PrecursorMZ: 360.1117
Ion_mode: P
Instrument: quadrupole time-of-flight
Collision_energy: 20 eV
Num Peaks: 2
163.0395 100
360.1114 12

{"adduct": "[M+H]+", "formula": "C18H18ClN3O3", "precursor_ion": "C18H19ClN3O3+", "smiles": "O=C(c1cccc2c1OCCO2)N1CCN(c2ccc(Cl)cn2)CC1"}
